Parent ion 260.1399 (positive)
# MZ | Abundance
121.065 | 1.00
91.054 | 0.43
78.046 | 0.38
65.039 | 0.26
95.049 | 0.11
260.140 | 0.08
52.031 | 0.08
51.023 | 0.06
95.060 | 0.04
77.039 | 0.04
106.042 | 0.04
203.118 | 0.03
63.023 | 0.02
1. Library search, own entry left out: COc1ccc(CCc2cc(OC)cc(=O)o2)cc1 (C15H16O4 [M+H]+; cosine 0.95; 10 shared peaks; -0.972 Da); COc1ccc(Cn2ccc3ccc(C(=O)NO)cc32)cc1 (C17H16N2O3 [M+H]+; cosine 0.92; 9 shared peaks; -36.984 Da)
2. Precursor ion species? [M+H]+
3. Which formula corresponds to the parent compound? C14H17N3O2
4. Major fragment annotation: 121.065 C8H9O+; 95.049 C6H7O+; 91.054 C7H7+; 78.046 C6H6+; 65.039 C5H5+
5. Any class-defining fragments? 91.054 = benzyl/tropylium, 77.039 = phenyl
6. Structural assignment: COc1cccc(CN(C)C(=O)c2[nH]ncc2C)c1
7. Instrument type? Orbitrap ID-X, MSn scans merged into one pseudo-MS2
8. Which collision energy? stepped or merged NCE 15/20/40/60
